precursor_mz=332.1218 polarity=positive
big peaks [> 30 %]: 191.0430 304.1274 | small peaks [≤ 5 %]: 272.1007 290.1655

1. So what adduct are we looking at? [M+H-NH3]+
2. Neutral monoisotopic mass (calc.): 348.1409
3. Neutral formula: C14H19F3N4O3
4. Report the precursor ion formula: C14H17F3N3O3+
5. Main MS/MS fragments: 304.1274 C13H17F3N3O2+; 272.1007 C12H13F3N3O+; 191.0430 C7H6F3N2O+
6. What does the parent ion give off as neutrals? CO (carbon monoxide) to 304.1274
7. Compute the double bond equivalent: 6
8. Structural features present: amide, methoxy, pyrrolidine, pyrazole, trifluoromethyl
9. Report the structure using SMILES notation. COCC1(C(N)=O)CCCN1C(=O)c1cnn(CCC(F)(F)F)c1
10. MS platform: Bruker timsTOF Pro 2
11. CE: 20 eV
12. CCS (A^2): 176.2
